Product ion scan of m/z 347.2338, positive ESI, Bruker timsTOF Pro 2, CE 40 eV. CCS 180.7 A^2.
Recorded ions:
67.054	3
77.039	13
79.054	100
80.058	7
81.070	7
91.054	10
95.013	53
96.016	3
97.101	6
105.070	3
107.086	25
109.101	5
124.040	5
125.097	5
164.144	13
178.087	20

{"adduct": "[M+H]+", "fragments": "107.086 C8H11+, 95.013 C5H3O2+, 79.054 C6H7+", "formula": "C20H30N2O3", "name": "N-{3-ethoxyspiro[3.4]octan-1-yl}-1-(furan-3-carbonyl)piperidin-4-amine", "smiles": "CCOC1CC(NC2CCN(C(=O)c3ccoc3)CC2)C12CCCC2"}
